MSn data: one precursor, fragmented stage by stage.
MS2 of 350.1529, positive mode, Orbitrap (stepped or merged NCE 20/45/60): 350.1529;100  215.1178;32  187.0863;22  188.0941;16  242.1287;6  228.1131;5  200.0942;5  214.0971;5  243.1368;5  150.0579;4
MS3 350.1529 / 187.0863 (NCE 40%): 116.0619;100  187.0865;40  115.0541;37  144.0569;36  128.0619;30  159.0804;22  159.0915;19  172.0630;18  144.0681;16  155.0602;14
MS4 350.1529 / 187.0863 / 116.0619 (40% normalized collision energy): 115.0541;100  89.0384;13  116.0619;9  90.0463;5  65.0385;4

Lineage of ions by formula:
C17H24N3O3S+, minus C6H13NO2S gives C11H11N2O+
Q: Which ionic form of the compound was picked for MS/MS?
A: [M+H]+
Q: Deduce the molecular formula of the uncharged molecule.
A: C17H23N3O3S
Q: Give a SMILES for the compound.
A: CCCS(=O)(=O)N1CCCn2nc(-c3cccc(OC)c3)cc2C1
Q: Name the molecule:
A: 2-(3-METHOXYPHENYL)-5-(PROPANE-1-SULFONYL)-4H,5H,6H,7H,8H-PYRAZOLO[1,5-A][1,4]DIAZEPINE
